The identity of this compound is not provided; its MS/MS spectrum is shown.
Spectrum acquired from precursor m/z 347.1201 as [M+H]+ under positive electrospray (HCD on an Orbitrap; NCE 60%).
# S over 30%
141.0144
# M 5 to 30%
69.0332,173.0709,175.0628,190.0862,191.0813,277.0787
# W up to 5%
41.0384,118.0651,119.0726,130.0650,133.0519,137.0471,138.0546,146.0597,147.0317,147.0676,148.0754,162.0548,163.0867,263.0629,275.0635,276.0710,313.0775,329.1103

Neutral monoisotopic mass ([M+H]+): 347.1201 - 1.0073 = 346.1128 Da
Against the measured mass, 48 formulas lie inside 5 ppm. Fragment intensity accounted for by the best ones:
C18H16F2N2O3 -0.2 ppm, 99%
C13H17ClF2N6O +2.3 ppm, 99%
C12H17F2N6O2P +2.8 ppm, 99%
C11H13F3N8O2 +4.2 ppm, 98%
While C18H16F2N2O3 and C13H17ClF2N6O explain an equal share of the peaks, the assignment goes to C18H16F2N2O3 (-0.2 ppm, RDBE 11).
Fragment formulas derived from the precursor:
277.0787 C14H11F2N2O2+, loss of C4H6O
191.0813 C10H11N2O2+, loss of C8H6F2O
175.0628 C10H9NO2+, loss of C8H8F2NO
141.0144 C7H3F2O+, loss of C11H14N2O2
69.0332 C4H5O+, loss of C14H12F2N2O2
Hence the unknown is COc1ccc(NC(=O)c2c(F)cccc2F)cc1N1CCCC1=O, corresponding to C18H16F2N2O3.
